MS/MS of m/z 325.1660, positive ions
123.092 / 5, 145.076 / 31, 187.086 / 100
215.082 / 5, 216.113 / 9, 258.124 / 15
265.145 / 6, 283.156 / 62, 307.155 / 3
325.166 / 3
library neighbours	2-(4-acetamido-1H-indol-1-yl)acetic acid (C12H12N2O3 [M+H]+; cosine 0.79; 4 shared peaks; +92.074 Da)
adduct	[M+H]+
formula	C18H20N4O2
fragments	283.156 C16H19N4O+, 187.086 C11H11N2O+, 145.076 C9H9N2+
neutral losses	C2H2O (ketene) to 283.156
groups	amide, benzene ring, indole
smiles	CC(=O)Nc1cccc2c1ccn2CC(=O)NCCn1cccc1
instrument	Orbitrap ID-X
collision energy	NCE 30%
